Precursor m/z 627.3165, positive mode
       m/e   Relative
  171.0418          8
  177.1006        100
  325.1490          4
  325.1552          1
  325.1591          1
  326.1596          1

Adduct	[2M+Na]+
Neutral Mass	302.1630
Formula	C17H22N2O3
Precursor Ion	C34H44N4NaO6+
Fragments	177.1006 C8H14N2NaO+; 171.0418 C9H8NaO2+
Smiles	Oc1ccc(CC)cc1C(=O)N1CCCC1C(=O)NC1CC1
Instrument	Bruker timsTOF Pro 2
Collision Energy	60 eV
Ccs	244.8
